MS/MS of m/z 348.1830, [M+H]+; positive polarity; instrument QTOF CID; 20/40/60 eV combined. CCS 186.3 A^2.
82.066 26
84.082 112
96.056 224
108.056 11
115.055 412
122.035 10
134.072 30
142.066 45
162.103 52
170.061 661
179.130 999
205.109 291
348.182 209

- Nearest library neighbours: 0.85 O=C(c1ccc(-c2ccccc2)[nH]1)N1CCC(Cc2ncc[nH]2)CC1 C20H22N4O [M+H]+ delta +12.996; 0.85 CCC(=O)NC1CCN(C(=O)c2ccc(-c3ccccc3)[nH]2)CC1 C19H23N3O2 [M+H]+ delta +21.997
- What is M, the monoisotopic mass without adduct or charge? 347.1746
- Formula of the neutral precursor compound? C20H21N5O
- Assign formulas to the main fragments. 205.109 C10H13N4O+, 179.130 C9H15N4+, 170.061 C11H8NO+, 162.103 C9H12N3+, 142.066 C10H8N+, 134.072 C7H8N3+, 96.056 C4H6N3+, 84.082 C5H10N+
- Sum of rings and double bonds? 13
- Report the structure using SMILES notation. O=C(c1ccc(-c2ccccc2)[nH]1)N1CCC(Nc2cccnn2)CC1
